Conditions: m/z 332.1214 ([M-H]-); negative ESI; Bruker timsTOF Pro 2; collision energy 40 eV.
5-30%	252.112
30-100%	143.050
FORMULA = C17H17F2N3O2
PRECURSOR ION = C17H16F2N3O2-
SMILES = CC(NC(=O)C1Cc2ccccc2OC1C(F)F)c1cnccn1
